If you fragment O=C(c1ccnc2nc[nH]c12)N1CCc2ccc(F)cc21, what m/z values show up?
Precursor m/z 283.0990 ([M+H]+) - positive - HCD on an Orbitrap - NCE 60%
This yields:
146.0461/2; 136.0505/100; 119.0476/6; 118.0398/86; 94.0398/3;
93.0445/2; 91.0288/6; 82.0285/3; 64.0179/5
